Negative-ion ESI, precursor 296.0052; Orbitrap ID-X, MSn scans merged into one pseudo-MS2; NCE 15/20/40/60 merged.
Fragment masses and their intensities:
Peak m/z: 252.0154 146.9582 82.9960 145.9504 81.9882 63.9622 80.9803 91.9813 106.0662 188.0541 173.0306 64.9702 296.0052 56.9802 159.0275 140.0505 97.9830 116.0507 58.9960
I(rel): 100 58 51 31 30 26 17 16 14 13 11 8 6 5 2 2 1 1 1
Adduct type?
[M-H]-
What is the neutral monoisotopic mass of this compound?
297.0129
Neutral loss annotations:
CO2 (carbon dioxide) to 252.0154
What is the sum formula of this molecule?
C12H11NO4S2
Present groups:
carboxylic acid; aniline nitrogen; sulfonamide; benzene ring; thiophene
Give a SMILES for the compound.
CN(c1ccccc1)S(=O)(=O)c1csc(C(=O)O)c1
